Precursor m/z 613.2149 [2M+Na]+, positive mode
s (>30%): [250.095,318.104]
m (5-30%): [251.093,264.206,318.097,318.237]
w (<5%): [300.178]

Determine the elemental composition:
C14H15F2N3O2
Instrument:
Bruker timsTOF Pro 2
Collision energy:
40 eV
Collision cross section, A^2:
243.7
